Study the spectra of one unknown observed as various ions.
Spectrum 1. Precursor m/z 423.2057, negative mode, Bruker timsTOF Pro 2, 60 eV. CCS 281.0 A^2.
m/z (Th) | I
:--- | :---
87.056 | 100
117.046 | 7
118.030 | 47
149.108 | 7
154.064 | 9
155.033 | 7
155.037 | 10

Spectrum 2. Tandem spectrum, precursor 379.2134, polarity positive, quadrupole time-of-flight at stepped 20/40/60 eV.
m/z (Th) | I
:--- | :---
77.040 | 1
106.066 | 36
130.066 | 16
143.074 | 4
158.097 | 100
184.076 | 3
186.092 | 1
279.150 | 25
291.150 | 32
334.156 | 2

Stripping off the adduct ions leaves 378.2075 from 423.2057 as [M+HCOO]-; 378.2061 from 379.2134 as [M+H]+.
- From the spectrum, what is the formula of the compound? C22H26N4O2
- Can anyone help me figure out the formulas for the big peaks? from the [M+H]+ precursor, 291.150 C19H19N2O+, 279.150 C18H19N2O+, 158.097 C11H12N+, 130.066 C9H8N+, 106.066 C7H8N+
- Please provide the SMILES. CCNC(=O)NCc1ccc(NC(=O)Cc2cn(CC)c3ccccc23)cc1
